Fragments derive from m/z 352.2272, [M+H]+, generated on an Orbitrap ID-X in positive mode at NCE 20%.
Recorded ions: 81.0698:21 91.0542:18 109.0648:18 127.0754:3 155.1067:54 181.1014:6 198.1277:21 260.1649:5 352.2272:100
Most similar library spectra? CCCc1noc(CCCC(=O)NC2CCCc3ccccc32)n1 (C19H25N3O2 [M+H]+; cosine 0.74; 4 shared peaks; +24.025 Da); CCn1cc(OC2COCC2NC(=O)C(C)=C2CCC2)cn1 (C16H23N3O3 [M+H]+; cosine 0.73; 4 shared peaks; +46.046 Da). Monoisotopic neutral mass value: 351.2198. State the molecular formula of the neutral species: C23H29NO2. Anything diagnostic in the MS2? 91.0542 = benzyl/tropylium. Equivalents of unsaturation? 10. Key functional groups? ester, tertiary amine, benzene ring. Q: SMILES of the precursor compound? CCOC(=O)C1CCC(N(Cc2ccccc2)Cc2ccccc2)CC1.
